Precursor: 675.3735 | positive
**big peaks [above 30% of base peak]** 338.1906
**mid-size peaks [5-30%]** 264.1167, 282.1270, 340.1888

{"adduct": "[2M+H]+", "formula": "C17H27N3O2S", "precursor_ion": "C34H55N6O4S2+", "smiles": "CN1C2CCC1CN(c1ccc(S(=O)(=O)C(C)(C)C)nc1)CC2", "instrument": "Bruker timsTOF Pro 2", "collision_energy": "40 eV", "ccs": "253.9"}
